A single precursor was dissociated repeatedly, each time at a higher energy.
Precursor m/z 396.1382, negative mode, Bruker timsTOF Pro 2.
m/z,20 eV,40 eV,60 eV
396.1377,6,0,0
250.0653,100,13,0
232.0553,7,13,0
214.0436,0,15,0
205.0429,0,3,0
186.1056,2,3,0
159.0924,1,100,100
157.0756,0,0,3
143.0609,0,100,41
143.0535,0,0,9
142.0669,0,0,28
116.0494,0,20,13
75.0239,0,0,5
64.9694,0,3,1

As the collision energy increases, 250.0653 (C11H12N3O2S-) gives way to 159.0924 (C10H11N2-) as the dominant ion.
1. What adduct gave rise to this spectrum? [M-H]-
2. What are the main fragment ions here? 250.0653 C11H12N3O2S-; 232.0553 C11H10N3OS-; 214.0436 C11H8N3S-; 159.0924 C10H11N2-; 143.0609 C9H7N2-; 142.0669 C10H8N-; 116.0494 C8H6N-
3. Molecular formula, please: C21H23N3O3S
4. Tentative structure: CC(NS(=O)(=O)CCc1ccc2c(c1)CCO2)c1cccc(-n2cccn2)c1
